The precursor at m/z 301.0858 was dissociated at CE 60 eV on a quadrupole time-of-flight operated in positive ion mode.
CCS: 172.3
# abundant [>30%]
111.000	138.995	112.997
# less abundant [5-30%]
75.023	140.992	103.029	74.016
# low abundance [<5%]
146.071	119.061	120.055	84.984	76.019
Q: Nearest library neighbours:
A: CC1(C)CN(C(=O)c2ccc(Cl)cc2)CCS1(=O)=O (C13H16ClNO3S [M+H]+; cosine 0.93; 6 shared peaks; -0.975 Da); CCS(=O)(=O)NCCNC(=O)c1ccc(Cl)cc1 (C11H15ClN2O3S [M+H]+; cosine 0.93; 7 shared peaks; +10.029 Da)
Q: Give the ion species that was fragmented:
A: [M+H]+
Q: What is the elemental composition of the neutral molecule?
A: C15H13ClN4O
Q: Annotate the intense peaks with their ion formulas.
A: 146.071 C8H8N3+, 138.995 C7H4ClO+, 111.000 C6H4Cl+, 103.029 C6H3N2+, 75.023 C6H3+, 74.016 C6H2+
Q: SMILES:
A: N#Cc1ccc(NCCNC(=O)c2ccccc2Cl)nc1
Q: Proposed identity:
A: 2-chloro-N-{2-[(5-cyanopyridin-2-yl)amino]ethyl}benzamide
